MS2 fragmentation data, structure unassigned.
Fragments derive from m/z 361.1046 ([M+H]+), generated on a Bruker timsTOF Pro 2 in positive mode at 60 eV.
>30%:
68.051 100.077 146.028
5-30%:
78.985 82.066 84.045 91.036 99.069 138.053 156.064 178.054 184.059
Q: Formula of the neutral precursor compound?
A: C12H19F3N2O5S
Q: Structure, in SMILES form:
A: COC1CC(C(=O)N2CCC(O)(C(F)(F)F)C2)N(S(C)(=O)=O)C1
Q: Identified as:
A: 1-[(2R,4S)-1-methanesulfonyl-4-methoxypyrrolidine-2-carbonyl]-3-(trifluoromethyl)pyrrolidin-3-ol
